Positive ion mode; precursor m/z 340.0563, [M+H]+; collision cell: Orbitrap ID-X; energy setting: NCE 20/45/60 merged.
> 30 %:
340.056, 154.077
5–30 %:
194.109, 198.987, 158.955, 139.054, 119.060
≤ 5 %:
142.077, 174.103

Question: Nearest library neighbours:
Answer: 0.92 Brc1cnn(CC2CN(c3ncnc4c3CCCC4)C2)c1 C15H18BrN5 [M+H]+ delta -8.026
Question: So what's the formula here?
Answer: C13H15BrFN5
Question: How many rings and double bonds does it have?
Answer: 8
Question: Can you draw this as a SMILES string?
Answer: C1C(Cn2cc(Br)cn2)CN1c1ncnc(CC)c1F
